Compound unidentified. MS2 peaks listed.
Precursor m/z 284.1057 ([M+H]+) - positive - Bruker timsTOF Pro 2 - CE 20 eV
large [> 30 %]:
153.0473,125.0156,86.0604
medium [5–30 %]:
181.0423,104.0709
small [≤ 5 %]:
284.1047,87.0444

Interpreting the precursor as [M+H]+ gives M = 284.1057 - 1.0073, i.e. 283.0984 Da.
Accurate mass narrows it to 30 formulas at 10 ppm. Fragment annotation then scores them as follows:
C9H15F2N3O5 +1.6 ppm, 100%
C14H18ClNO3 +3.2 ppm, 100%
C13H18NO4P +3.8 ppm, 100%
Both C14H18ClNO3 and C9H15F2N3O5 annotate the same product ions, yet the formula is C14H18ClNO3 (+3.2 ppm, RDBE 6).
MS2 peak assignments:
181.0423 C10H10ClO+, loss of C4H9NO2
153.0473 C9H10Cl+, loss of C5H9NO3
125.0156 C7H6Cl+, loss of C7H13NO3; chlorobenzyl
104.0709 C4H10NO2+, loss of C10H9ClO
87.0444 C4H7O2+, loss of C10H12ClNO
86.0604 C4H8NO+, loss of C10H11ClO2
Interpreted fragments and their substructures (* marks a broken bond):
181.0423 *C(=O)C(C)Cc1cccc(Cl)c1
153.0473 *C(C)Cc1cccc(Cl)c1
125.0156 *Cc1cccc(Cl)c1
104.0709 *NCCCC(=O)O
Confirmed: CC(Cc1cccc(Cl)c1)C(=O)NCCCC(=O)O (C14H18ClNO3).
Exact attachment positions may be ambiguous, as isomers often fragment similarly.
